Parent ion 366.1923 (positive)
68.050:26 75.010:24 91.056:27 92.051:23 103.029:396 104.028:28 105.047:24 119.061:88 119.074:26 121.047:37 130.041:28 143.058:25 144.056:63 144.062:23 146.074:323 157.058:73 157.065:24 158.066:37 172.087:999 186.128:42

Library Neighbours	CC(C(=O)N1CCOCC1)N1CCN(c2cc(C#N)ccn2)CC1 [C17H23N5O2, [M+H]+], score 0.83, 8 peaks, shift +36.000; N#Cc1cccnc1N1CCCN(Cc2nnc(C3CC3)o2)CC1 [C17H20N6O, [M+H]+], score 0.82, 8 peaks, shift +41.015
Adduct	[M+H]+
Formula	C20H23N5O2
Fragments	172.087 C10H10N3+, 146.074 C8H8N3+, 144.056 C8H6N3+, 119.061 C7H7N2+, 103.029 C6H3N2+
Groups	amide, methoxy, tertiary amine, nitrile, benzene ring, pyridine, piperazine
Smiles	COc1ccccc1NC(=O)C(C)N1CCN(c2cc(C#N)ccn2)CC1
Instrument	Bruker timsTOF Pro 2
Collision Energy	60 eV
Ccs	200.2
